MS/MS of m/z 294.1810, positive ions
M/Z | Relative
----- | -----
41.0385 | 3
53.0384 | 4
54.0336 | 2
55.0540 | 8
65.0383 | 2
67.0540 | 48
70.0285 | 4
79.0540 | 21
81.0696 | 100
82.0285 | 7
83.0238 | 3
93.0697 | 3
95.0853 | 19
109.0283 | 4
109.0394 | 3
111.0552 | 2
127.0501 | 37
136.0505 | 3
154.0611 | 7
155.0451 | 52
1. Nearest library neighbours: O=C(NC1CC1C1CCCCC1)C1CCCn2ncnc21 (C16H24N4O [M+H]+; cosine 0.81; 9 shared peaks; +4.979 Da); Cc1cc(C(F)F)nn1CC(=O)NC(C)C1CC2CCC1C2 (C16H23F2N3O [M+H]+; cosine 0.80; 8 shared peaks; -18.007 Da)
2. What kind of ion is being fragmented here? [M+H]+
3. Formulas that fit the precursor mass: C13H25F2N3S (0.0 ppm), C15H23N3O3 (-0.7 ppm), C9H24N7O2P (+2.8 ppm), C8H20FN9O2 (+4.5 ppm), C12H24FN3O4 (-4.6 ppm); 7 CHNOPSFCl formulas within 5 ppm
4. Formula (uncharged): C15H23N3O3
5. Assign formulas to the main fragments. 154.0611 C6H8N3O2+, 95.0853 C7H11+, 82.0285 C4H4NO+, 81.0696 C6H9+, 79.0540 C6H7+, 70.0285 C3H4NO+, 67.0540 C5H7+, 55.0540 C4H7+
6. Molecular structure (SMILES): COc1ccc(C(=O)NC(CCO)C2CCCCC2)nn1
7. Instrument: Orbitrap ID-X
8. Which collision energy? 60% (normalized)
